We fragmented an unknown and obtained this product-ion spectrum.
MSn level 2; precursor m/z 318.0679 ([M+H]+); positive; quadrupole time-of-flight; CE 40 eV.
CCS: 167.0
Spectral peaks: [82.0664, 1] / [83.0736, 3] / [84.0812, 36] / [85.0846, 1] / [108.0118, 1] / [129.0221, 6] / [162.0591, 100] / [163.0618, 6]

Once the [M+H]+ adduct is accounted for, M = 318.0679 - 1.0073 = 317.0606 Da.
With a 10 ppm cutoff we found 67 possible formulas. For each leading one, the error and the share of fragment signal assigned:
C19H12NO2P +0.2 ppm, 99%
C9H19NO7S2 +1.0 ppm, 99%
C12H14Cl2FN5 -1.3 ppm, 99%
C12H16ClN3O3S +1.7 ppm, 99%
Fragments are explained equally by C12H16ClN3O3S and C19H12NO2P; identified formula C12H16ClN3O3S (+1.7 ppm, RDBE 6).
Consistent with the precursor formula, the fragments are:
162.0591 C6H12NO2S+, loss of C6H5ClN2O
129.0221 C5H6ClN2+, loss of C7H11NO3S
84.0812 C5H10N+, loss of C7H7ClN2O3S; tetrahydropyridinium (piperidine type)
83.0736 C5H9N+, loss of C7H8ClN2O3S
Assign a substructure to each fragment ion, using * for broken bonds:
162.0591 *C1CCCCN1S(C)(=O)=O
129.0221 *Nc1ccc(Cl)cn1
84.0812 *C1CCCCN1*
83.0736 *C1CCCCN1*
Formula C12H16ClN3O3S - structure CS(=O)(=O)N1CCCCC1C(=O)Nc1ccc(Cl)cn1.
